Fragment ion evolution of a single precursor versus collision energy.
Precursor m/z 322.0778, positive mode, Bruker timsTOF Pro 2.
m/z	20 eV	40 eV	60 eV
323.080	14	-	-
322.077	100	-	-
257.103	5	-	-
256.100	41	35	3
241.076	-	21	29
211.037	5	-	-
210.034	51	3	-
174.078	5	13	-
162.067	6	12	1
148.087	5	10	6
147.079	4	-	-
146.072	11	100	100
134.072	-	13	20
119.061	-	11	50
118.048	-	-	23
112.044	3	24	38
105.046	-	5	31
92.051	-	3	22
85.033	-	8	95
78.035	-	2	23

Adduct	[M+H]+
Fragments	210.034 C8H8N3O2S+
Formula	C13H12FN5O2S
Smiles	Cc1nn(C)c2ncc(S(=O)(=O)Nc3ccc(F)cn3)cc12
Name	N-(5-fluoropyridin-2-yl)-1,3-dimethyl-1H-pyrazolo[3,4-b]pyridine-5-sulfonamide
